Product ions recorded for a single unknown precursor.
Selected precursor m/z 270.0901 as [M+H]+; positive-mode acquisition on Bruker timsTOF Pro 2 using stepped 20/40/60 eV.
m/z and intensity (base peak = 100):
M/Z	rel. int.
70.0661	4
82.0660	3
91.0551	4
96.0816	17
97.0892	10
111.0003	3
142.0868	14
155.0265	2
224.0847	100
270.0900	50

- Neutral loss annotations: CH2O2 (formic acid (or H2O + CO)) to 224.0847
- Identify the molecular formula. C13H16ClNO3
- What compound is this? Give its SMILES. O=C(O)C1CCCN1CCOc1ccc(Cl)cc1
